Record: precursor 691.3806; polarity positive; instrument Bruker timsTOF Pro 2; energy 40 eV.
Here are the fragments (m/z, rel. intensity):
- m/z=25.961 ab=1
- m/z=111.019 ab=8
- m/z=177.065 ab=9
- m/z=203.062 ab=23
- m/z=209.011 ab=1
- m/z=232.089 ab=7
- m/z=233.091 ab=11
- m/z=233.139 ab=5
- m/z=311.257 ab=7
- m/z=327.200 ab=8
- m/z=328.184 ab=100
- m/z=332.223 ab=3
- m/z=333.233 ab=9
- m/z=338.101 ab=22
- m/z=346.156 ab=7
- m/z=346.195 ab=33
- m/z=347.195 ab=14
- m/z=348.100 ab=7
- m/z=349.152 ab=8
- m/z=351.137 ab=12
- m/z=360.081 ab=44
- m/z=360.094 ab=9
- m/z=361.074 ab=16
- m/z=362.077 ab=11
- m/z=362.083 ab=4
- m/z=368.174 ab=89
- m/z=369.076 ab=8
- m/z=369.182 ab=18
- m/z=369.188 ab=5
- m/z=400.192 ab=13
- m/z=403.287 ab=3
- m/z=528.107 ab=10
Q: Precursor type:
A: [2M+H]+
Q: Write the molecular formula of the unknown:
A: C19H24FN3O2
Q: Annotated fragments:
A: 203.062 C11H8FN2O+
Q: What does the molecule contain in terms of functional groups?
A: amide, alcohol, benzene ring, pyrazole, aryl fluoride
Q: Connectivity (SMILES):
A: Cn1cc(-c2ccc(F)c(C(=O)NCC3(C)CCCCC3O)c2)cn1
